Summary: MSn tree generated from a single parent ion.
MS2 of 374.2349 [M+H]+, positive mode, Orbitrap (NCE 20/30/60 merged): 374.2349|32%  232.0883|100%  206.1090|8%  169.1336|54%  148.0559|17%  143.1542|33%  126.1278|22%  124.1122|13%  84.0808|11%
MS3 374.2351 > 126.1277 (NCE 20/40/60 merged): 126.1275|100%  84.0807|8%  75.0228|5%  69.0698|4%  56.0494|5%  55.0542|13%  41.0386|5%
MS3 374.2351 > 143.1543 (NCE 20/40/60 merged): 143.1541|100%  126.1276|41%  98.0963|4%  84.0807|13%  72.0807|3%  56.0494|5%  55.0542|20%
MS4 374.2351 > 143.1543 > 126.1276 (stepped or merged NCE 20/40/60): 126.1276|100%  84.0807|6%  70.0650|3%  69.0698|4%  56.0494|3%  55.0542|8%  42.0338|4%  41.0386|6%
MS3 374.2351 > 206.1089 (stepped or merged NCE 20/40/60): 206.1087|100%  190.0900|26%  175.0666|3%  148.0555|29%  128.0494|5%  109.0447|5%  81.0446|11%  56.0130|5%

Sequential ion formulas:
C20H29FN5O+ -(C12H13FN4O)-> C8H16N+
C20H29FN5O+ -(C12H10FN3O)-> C8H19N2+ -(H3N)-> C8H16N+
C20H29FN5O+ -(C9H16N2O)-> C11H13FN3+
From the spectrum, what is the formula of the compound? C20H28FN5O. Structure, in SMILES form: CCCN1CCC(CNC(=O)NCc2ccc(-n3ccnc3C)c(F)c2)C1.
